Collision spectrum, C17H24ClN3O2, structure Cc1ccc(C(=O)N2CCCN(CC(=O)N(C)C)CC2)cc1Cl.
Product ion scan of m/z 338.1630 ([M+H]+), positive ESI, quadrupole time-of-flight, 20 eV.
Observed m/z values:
153.0108|4% [C8H6ClO+],210.0689|15% [C11H13ClNO+],222.0688|29% [C12H13ClNO+],265.1106|84% [C14H18ClN2O+],338.1641|100% [C17H25ClN3O2+]
